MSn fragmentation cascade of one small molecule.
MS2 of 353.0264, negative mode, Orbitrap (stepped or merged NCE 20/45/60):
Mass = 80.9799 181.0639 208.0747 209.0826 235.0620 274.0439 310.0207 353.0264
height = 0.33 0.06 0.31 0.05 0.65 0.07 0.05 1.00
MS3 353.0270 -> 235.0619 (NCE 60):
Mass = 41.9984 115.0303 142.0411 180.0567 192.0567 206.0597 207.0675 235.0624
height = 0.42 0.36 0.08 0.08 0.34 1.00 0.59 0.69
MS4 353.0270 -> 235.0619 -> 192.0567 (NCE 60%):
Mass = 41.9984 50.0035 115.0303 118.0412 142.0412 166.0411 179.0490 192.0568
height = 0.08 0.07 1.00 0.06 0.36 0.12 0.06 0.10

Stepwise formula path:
C17H10ClN4OS- -(C4H3ClS)-> C13H7N4O- -(CHNO)-> C12H6N3-
adduct	[M-H]-
formula	C17H11ClN4OS
smiles	O=C(Nc1ccc(-c2nc3ccncc3[nH]2)cc1)c1csc(Cl)c1
